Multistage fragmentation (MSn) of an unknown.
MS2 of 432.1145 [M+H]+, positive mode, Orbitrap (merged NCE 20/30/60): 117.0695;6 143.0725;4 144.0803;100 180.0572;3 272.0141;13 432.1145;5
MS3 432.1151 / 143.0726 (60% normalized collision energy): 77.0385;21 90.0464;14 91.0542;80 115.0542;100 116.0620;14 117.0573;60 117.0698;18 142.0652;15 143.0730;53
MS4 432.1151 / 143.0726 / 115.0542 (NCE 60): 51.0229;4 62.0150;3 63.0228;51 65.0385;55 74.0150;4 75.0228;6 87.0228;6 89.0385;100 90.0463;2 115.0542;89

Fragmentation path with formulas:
C21H23ClN3O3S+, minus C11H14ClN2O3S gives C10H9N+, minus CH2N gives C9H7+
Anyone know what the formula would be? C21H22ClN3O3S. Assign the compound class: Sulfanilides. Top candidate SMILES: O=C(NCCc1c[nH]c2ccccc12)c1ccc(Cl)c(N2CCCCS2(=O)=O)c1.
